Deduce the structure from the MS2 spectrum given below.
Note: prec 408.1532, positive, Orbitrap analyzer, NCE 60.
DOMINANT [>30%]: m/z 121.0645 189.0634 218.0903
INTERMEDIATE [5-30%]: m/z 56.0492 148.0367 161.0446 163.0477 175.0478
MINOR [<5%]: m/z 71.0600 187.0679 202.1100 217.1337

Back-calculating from [M+H]+, 408.1532 - 1.0073 yields a neutral mass of 407.1459 Da.
Elemental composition C20H20F3N3O3 (+0.6 ppm, RDBE 11), picked from 75 formulas within 5 ppm.
My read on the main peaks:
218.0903 C9H11F3N3+, loss of C11H10O3
189.0634 C8H8F3N2+, loss of C12H13NO3
175.0478 C7H6F3N2+, loss of C13H15NO3
121.0645 C8H9O+, loss of C12H12F3N3O2; methoxybenzyl
56.0492 C3H6N+, loss of C17H15F3N2O3
The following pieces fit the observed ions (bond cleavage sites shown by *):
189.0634 *CCN(*)c1ccnc(C(F)(F)F)c1
175.0478 *CN(*)c1ccnc(C(F)(F)F)c1
121.0645 *Cc1ccc(OC)cc1
Everything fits COc1ccc(CCC(=O)N2CCN(c3ccnc(C(F)(F)F)c3)C(=O)C2)cc1, a C20H20F3N3O3 molecule.
